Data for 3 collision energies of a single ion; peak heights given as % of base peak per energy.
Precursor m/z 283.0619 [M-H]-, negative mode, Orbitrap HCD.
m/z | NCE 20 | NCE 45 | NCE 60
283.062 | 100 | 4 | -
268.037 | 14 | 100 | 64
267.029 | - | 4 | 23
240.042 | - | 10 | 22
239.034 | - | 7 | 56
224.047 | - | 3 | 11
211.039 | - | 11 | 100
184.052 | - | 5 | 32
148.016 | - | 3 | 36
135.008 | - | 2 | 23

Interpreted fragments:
268.037 C15H8O5-; 267.029 C15H7O5-; 240.042 C14H8O4-; 239.034 C14H7O4-; 224.047 C14H8O3-
Formula:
C16H12O5
Ontology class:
Isoflavonoids
NP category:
Shikimates and Phenylpropanoids / Isoflavonoids
Resolved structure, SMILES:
c1cc2c(=O)c(-c3ccc(O)c(OC)c3)coc2cc1O
Identified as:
3'-Methoxydaidzein
Known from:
Dalbergia odorifera, Tephrosia purpurea, Tephrosia pumila, Tephrosia cinerea and others
